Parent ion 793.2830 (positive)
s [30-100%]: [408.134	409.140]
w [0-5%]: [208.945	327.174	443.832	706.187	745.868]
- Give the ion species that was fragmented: [2M+Na]+
- Determine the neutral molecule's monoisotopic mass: 385.1460
- Which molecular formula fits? C20H23N3O3S
- Which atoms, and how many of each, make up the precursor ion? C40H46N6NaO6S2+
- Which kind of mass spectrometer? Bruker timsTOF Pro 2
- Which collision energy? 60 eV
- CCS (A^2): 284.9
